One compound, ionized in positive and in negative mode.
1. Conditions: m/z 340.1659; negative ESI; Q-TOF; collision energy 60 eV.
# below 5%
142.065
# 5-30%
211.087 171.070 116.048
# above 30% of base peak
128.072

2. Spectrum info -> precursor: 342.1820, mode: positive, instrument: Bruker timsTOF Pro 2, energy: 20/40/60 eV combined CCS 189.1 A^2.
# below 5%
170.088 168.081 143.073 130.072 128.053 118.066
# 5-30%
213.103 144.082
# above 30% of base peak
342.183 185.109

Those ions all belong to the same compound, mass 341.1732 from 340.1659 as [M-H]-, 341.1747 from 342.1820 as [M+H]+.
Formula: C19H23N3O3
Fragments: from the [M+H]+ precursor, 213.103 C13H13N2O+, 185.109 C12H13N2+
Smiles: O=C(Cc1c(C)nn(-c2ccccc2)c1C)N1CCC(C(=O)O)CC1
Name: 1-[2-(3,5-dimethyl-1-phenyl-1H-pyrazol-4-yl)acetyl]piperidine-4-carboxylic acid
